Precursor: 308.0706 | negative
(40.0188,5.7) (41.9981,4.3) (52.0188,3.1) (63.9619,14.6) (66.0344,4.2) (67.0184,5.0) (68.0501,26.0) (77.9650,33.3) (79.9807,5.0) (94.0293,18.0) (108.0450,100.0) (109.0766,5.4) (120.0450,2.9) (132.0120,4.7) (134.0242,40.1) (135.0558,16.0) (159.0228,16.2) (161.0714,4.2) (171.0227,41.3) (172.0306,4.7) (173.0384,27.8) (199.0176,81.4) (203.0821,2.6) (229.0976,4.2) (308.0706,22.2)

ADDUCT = [M-H]-
NEUTRAL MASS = 309.0783
FORMULA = C13H15N3O4S
SMILES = CC1=NS(=O)(=O)NC(C)=C1CC(=O)Nc1cccc(O)c1
INSTRUMENT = Orbitrap ID-X
COLLISION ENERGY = 45% (normalized)
